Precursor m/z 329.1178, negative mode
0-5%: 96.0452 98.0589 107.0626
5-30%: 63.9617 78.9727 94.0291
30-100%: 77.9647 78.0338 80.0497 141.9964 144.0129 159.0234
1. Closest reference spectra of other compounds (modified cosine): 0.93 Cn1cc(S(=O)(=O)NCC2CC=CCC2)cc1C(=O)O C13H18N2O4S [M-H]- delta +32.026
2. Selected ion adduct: [M-H]-
3. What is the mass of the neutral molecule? 330.1249
4. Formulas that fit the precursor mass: C14H22N2O5S (+0.4 ppm), C15H23FN2OS2 (+4.5 ppm), C16H23ClO5 (+5.1 ppm), C11H21ClF2N4O3 (-5.9 ppm), C9H20ClFN6O4 (+9.7 ppm); 66 CHNOPSFCl formulas within 10 ppm
5. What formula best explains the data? C14H22N2O5S
6. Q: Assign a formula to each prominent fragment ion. 159.0234 C5H7N2O2S-, 144.0129 C5H6NO2S-, 141.9964 C5H4NO2S-, 80.0497 C5H6N-, 78.0338 C5H4N-
7. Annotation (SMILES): COCC1(CCNS(=O)(=O)c2cc(C(=O)O)n(C)c2)CCC1
8. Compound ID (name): 4-({2-[1-(methoxymethyl)cyclobutyl]ethyl}sulfamoyl)-1-methyl-1H-pyrrole-2-carboxylic acid
9. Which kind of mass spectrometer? Bruker timsTOF Pro 2
10. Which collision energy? 60 eV
11. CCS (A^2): 176.9
